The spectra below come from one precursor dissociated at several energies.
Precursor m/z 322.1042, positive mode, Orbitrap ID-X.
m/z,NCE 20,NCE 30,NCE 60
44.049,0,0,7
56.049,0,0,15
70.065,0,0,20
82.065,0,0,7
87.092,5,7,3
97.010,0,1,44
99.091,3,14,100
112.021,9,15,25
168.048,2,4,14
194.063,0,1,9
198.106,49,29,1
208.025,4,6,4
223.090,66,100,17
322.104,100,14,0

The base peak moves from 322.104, C15H20N3OS2+, at the lowest energy to 99.091, C5H11N2+, at the highest.
Give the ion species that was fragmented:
[M+H]+
Top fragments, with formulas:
223.090 C11H15N2OS+, 198.106 C9H16N3S+, 168.048 C8H10NOS+, 112.021 C5H6NS+, 99.091 C5H11N2+, 97.010 C5H5S+, 70.065 C4H8N+, 56.049 C3H6N+
Which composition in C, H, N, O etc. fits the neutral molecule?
C15H19N3OS2
Annotation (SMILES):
Cc1csc(CN2CCN(C(=O)Cc3cccs3)CC2)n1
